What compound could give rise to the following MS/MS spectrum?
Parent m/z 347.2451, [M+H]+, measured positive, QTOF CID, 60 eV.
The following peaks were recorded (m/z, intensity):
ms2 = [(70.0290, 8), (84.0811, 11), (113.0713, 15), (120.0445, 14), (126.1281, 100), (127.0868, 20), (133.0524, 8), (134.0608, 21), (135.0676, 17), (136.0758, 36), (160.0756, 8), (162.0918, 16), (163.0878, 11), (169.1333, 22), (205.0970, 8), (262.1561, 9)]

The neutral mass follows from [M+H]+ as 347.2451 - 1.0073 = 346.2378 Da.
Candidates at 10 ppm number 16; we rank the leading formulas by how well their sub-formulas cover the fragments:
C19H30N4O2 +2.7 ppm, 100%
C14H31ClN8 +5.2 ppm, 81%
C12H27FN10O +7.2 ppm, 79%
Top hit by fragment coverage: C19H30N4O2 [+2.7 ppm, RDBE 7]
Fragments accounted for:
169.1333 C9H17N2O+, loss of C10H14N2O
136.0758 C8H10NO+, loss of C11H21N3O
134.0608 C8H8NO+, loss of C11H23N3O
127.0868 C6H11N2O+, loss of C13H20N2O
126.1281 C8H16N+, loss of C11H15N3O2
Q: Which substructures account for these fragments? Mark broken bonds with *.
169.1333 *C(=O)NC(C)CN1CCCCC1
126.1281 *C(C)CN1CCCCC1
Answer: C19H30N4O2, CC(CN1CCCCC1)NC(=O)N1CCN(c2cccc(O)c2)CC1
